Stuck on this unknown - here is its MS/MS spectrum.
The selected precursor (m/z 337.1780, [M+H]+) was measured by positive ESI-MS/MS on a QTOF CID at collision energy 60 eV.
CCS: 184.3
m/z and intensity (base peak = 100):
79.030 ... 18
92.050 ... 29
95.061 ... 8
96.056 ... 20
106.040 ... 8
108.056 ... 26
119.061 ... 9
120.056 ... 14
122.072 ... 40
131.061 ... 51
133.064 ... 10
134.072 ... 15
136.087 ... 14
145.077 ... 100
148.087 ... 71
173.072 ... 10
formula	C18H20N6O
smiles	c1ccc2c(c1)nc(C)n2CC(=O)N1CCN(c2ncccn2)CC1
